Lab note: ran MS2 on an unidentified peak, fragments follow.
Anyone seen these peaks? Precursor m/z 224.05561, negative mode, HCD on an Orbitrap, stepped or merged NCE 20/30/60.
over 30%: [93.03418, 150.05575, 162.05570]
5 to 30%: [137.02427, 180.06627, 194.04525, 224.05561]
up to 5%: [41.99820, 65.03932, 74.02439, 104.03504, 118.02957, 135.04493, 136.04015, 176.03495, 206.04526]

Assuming [M-H]-, subtracting the adduct gives 224.05561 + 1.0073 = 225.0629 Da for the neutral.
Against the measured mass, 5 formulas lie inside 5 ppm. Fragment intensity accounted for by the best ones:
C5H12ClN5O3 +0.1 ppm, 10%
C11H12FNOS +2.3 ppm, 39%
C8H13F2NO2S -2.8 ppm, 60%
C10H11NO5 -3.7 ppm, 100%
m/z 162.05570 unexplained by C8H13F2NO2S; explained by C10H11NO5 as C9H8NO2-.
Consensus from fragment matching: C10H11NO5 (-3.7 ppm error, RDBE 6).
Candidate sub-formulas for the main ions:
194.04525 C9H8NO4-, loss of formaldehyde (CH2O)
180.06627 C9H10NO3-, loss of carbon dioxide (CO2)
176.03495 C9H6NO3-, loss of CH4O2
162.05570 C9H8NO2-, loss of CH2O3
150.05575 C8H8NO2-, loss of C2H2O3
93.03418 C6H5O-, loss of C4H5NO4
41.99820 CNO-, loss of C9H10O4; cyanate
Substructure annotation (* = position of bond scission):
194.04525 *C(NC(=O)c1ccccc1O)C(=O)O
180.06627 *C(CO)NC(=O)c1ccccc1O
150.05575 *C(*)NC(=O)c1ccccc1O
93.03418 *c1ccccc1O
Natural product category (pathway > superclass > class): Amino acids and Peptides > Small peptides
Which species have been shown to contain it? Actinomadura madurae
The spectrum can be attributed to Madurastatin B2, C10H11NO5, O=C(NC(CO)C(=O)O)c1ccccc1O.
